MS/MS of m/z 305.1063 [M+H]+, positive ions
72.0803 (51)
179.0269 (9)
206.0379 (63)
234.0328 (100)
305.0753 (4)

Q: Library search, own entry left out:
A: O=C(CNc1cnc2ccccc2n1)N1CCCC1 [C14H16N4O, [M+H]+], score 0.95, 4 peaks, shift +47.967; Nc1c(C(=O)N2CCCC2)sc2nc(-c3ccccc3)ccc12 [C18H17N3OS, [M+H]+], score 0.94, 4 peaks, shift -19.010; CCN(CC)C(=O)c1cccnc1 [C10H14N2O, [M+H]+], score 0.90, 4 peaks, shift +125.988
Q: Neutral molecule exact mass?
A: 304.0994
Q: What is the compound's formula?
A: C14H16N4O2S
Q: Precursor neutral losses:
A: C4H9N (pyrrolidine) to 234.0328
Q: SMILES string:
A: Cc1ccc(C(c2sc3ncnn3c2O)N2CCCC2)o1
Q: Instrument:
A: Orbitrap ID-X
Q: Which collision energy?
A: NCE 30
